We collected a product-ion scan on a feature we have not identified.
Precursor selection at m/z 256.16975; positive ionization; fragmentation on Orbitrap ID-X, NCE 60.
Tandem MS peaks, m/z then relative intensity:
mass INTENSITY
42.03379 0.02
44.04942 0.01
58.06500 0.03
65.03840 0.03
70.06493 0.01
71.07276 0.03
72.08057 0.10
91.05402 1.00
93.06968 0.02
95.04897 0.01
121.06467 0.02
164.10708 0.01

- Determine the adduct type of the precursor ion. [M]+
- Composition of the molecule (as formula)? C17H22NO+
- Connectivity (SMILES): c1ccccc1OCC[N+](C)(C)Cc1ccccc1
- Identify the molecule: Bephenium
